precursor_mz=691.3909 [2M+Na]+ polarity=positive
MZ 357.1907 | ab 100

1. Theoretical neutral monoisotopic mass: 334.2005
2. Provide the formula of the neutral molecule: C17H26N4O3
3. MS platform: Bruker timsTOF Pro 2
4. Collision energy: 40 eV
5. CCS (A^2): 248.6
